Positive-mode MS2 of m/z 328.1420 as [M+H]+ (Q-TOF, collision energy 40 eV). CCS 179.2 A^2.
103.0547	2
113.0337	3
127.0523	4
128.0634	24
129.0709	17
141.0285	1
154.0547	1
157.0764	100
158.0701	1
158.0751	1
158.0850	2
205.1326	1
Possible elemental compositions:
C13H18FN5O4 (+1.3 ppm), C16H17N5O3 (+4.8 ppm), C21H17N3O (-7.5 ppm); 41 CHNOPSFCl formulas within 10 ppm
What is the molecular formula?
C16H17N5O3
Candidate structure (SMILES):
CN(Cc1cc(-c2ccccc2)[nH]n1)C(=O)CN1C(=O)CNC1=O
